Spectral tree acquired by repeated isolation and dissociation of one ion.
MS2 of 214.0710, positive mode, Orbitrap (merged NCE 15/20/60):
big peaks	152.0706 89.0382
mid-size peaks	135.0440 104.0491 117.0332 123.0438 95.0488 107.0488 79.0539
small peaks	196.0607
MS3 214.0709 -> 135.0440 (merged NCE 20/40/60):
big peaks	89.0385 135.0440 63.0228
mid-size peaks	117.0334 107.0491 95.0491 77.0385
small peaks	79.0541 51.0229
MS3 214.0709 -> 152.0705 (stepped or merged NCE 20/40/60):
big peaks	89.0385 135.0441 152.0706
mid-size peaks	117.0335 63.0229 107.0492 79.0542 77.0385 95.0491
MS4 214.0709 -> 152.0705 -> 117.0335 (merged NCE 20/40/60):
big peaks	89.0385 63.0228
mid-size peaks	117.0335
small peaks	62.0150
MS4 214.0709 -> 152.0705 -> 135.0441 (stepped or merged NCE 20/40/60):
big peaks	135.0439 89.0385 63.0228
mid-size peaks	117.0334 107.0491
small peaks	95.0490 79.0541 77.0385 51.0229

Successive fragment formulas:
C9H12NO5+ -(CH5NO3)-> C8H7O2+
C9H12NO5+ -(CH2O3)-> C8H10NO2+ -(H5NO)-> C8H5O+
C9H12NO5+ -(CH2O3)-> C8H10NO2+ -(H3N)-> C8H7O2+
adduct: [M+H]+
formula: C9H11NO5
smiles: NC(C(=O)O)C(O)c1ccc(O)c(O)c1
name: droxidopa
